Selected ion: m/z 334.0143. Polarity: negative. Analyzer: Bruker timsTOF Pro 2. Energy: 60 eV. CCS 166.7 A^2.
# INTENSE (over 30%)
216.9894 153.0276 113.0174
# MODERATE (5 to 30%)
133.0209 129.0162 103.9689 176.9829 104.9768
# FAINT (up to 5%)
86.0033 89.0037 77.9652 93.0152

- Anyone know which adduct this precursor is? [M-H]-
- what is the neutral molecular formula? C11H11F2N3O3S2
- So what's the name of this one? 3,4-difluoro-N-[3-(1-methoxyethyl)-1,2,4-thiadiazol-5-yl]benzene-1-sulfonamide
- SMILES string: COC(C)c1nsc(NS(=O)(=O)c2ccc(F)c(F)c2)n1
